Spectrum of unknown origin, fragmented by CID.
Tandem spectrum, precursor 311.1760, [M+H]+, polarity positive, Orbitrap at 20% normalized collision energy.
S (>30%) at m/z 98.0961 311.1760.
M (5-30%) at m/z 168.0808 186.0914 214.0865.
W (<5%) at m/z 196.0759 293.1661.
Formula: C19H22N2O2
Smiles: CC1CCC(O)CN1C(=O)c1nc2ccccc2cc1C1CC1
Name: rac-(3R,6R)-1-(3-cyclopropylquinoline-2-carbonyl)-6-methylpiperidin-3-ol
